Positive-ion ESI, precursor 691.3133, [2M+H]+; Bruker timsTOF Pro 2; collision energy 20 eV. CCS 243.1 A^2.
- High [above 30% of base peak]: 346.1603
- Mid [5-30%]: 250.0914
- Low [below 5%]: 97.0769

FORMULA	C13H18F3N7O
FRAGMENTS	250.0914 C8H11F3N5O+, 97.0769 C5H9N2+
NAME	3-(3,5-dimethyl-1H-pyrazol-4-yl)-4-{[1-(2,2,2-trifluoroethyl)-1H-1,2,3,4-tetrazol-5-yl]methyl}morpholine
SMILES	C1COCC(c2c(C)n[nH]c2C)N1Cc1nnnn1CC(F)(F)F
